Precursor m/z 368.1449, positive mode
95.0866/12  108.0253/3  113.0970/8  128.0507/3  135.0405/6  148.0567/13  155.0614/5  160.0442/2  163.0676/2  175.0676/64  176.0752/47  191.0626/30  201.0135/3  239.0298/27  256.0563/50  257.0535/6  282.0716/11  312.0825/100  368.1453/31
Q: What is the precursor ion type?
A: [M+H]+
Q: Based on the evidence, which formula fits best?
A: C17H22FN3O3S
Q: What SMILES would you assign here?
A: Cc1cnn(-c2ccc(S(=O)(=O)NC3CCOC(C)(C)C3)cc2F)c1
Q: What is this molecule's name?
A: N-(2,2-dimethyloxan-4-yl)-3-fluoro-4-(4-methyl-1H-pyrazol-1-yl)benzene-1-sulfonamide
Q: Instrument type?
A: Bruker timsTOF Pro 2
Q: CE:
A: stepped 20/40/60 eV
Q: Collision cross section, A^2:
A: 196.5
